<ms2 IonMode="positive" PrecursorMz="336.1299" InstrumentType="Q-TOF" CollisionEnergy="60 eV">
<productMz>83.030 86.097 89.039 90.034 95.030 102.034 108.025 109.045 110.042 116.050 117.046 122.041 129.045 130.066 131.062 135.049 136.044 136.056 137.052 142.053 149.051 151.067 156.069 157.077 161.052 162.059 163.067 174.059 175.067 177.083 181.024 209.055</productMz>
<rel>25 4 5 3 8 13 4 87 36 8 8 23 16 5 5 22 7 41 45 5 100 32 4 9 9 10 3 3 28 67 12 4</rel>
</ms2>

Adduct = [M+H]+
Formula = C15H18FN5OS
Smiles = CCn1c(CSc2nncn2CCOC)nc2c(F)cccc21
Name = 1-ethyl-4-fluoro-2-({[4-(2-methoxyethyl)-4H-1,2,4-triazol-3-yl]sulfanyl}methyl)-1H-1,3-benzodiazole
